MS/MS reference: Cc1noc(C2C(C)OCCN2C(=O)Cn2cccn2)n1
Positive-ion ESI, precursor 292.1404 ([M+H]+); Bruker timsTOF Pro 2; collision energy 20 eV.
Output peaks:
81.0456 (14), 100.0764 (14), 109.0404 (8), 112.0763 (4), 152.0826 (3), 180.0784 (3), 184.1082 (8), 194.0929 (10), 196.1085 (7), 208.1086 (96), 224.1040 (7), 274.1309 (5), 292.1409 (100)
Collision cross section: 165.6
